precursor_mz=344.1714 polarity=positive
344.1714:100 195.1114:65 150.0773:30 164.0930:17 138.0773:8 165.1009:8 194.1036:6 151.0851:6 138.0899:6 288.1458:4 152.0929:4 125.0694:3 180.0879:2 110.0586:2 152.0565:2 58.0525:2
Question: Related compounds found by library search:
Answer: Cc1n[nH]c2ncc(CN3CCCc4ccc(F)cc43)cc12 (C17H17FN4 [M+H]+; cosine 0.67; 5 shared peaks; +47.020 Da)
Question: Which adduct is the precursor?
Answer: [M+H]+
Question: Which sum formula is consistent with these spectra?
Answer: C17H21N5O3
Question: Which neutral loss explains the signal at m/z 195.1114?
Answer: C9H9O2
Question: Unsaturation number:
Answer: 10
Question: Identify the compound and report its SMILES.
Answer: CCC(=O)c1ccc(OCc2nc(N)nc(N3CCOCC3)n2)cc1
Question: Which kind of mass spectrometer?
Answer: Orbitrap ID-X
Question: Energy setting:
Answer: merged NCE 20/45/60
